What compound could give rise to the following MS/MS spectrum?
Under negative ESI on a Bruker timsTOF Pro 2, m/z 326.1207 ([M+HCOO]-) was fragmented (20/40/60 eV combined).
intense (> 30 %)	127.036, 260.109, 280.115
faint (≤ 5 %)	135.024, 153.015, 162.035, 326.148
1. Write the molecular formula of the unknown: C15H17F2NO2
2. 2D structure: O=C(Cc1cccc(F)c1F)NC1CC12CCOCC2
